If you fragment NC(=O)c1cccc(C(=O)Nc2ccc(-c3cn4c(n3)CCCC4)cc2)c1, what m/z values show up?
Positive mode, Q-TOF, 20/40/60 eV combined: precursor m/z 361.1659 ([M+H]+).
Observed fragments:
INTENSE (> 30 %)	361.1671 [C21H21N4O2+]
MODERATE (5–30 %)	316.1450 [C20H18N3O+] / 290.1294 [C18H16N3O+] / 288.1502 [C19H18N3+] / 148.0398 [C8H6NO2+] / 213.1266 / 212.1187 [C13H14N3+] / 344.1410 [C21H18N3O2+]
FAINT (≤ 5 %)	186.1156 [C12H14N2+] / 92.0498 [C6H6N+] / 120.0449 [C7H6NO+] / 215.1191 / 103.0182 [C7H3O+]
